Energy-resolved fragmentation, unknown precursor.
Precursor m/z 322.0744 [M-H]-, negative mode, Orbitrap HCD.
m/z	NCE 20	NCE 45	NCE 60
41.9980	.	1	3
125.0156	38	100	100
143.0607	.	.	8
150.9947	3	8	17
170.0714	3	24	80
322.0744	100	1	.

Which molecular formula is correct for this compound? C18H14ClN3O
What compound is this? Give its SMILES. O=C(Cc1ccc(Cl)cc1)Nc1cnc(-c2ccccc2)nc1
